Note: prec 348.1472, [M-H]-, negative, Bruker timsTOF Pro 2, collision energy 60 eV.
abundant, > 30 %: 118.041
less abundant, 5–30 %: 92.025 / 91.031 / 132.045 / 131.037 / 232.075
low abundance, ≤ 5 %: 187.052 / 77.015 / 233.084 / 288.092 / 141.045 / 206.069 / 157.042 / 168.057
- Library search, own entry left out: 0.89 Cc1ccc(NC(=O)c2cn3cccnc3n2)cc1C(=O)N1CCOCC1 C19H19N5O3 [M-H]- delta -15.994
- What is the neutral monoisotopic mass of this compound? 349.1539
- Identify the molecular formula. C19H19N5O2
- Report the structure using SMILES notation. Cc1ccc(C(=O)NCC2CC2)cc1NC(=O)c1cn2cccnc2n1
- Assigned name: N-{5-[(cyclopropylmethyl)carbamoyl]-2-methylphenyl}imidazo[1,2-a]pyrimidine-2-carboxamide
